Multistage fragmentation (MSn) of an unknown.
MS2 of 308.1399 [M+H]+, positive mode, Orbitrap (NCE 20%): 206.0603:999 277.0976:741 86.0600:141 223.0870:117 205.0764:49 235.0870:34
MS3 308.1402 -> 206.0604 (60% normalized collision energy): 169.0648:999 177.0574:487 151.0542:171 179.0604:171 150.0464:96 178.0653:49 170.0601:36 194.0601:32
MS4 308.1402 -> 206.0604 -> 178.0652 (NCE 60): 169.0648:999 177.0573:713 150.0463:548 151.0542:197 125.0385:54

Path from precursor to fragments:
C18H18N3O2+ -(C4H10N2O)-> C14H8NO+ -(CO)-> C13H8N+
FORMULA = C18H17N3O2
SMILES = CNC(=O)CCNC(=O)c1ccccc1-c1ccccc1C#N
